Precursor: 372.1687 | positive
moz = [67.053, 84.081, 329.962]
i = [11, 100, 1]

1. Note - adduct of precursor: [M+Na]+
2. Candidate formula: C21H23N3O2
3. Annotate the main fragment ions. 84.081 C5H10N+; 67.053 C5H7+
4. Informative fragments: 84.081 = tetrahydropyridinium (piperidine type)
5. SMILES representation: CC(C)C(=O)N1CCCCC1c1nnc(-c2ccc3ccccc3c2)o1
6. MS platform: Bruker timsTOF Pro 2
7. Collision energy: 60 eV
8. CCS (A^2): 200.7
